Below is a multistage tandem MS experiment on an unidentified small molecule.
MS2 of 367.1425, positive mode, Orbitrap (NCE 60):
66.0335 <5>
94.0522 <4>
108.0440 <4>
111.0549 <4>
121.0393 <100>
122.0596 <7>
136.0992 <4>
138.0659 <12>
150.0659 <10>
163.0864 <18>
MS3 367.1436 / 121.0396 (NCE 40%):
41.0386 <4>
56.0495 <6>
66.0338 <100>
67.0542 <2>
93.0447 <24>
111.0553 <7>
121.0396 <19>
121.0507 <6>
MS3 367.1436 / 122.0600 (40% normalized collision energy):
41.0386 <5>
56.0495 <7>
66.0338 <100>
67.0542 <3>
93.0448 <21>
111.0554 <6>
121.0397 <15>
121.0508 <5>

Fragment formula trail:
C16H23N4O4S+, minus C10H18N2O3S gives C6H5N2O+
C16H23N4O4S+, minus C9H15N3O3S gives C7H8NO+
Which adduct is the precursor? [M+H]+. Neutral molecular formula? C16H22N4O4S. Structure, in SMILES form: CC(C)Nc1ccc(C(=O)N2CC3(C2)C(C(N)=O)CCS3(=O)=O)cn1.
